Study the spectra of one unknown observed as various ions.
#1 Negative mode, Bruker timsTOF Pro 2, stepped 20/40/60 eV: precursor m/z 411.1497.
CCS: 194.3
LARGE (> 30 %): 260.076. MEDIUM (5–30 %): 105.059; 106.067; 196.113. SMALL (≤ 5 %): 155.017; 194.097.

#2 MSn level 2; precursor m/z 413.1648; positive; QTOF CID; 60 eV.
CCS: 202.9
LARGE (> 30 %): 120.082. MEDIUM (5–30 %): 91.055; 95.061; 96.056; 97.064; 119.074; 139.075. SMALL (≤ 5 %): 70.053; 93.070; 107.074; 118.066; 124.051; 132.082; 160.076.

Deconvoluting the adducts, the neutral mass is 412.1570 from 411.1497 as [M-H]-; 412.1575 from 413.1648 as [M+H]+.
{"formula": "C21H24N4O3S", "fragments": "from the [M+H]+ precursor, 124.051 C5H6N3O+, 120.082 C8H10N+, 119.074 C8H9N+, 96.056 C4H6N3+, 91.055 C7H7+", "smiles": "c1(N(CCC(=O)Nc2cnn(C)c2)S(=O)(=O)c2ccc(C)cc2)ccc(C)cc1"}
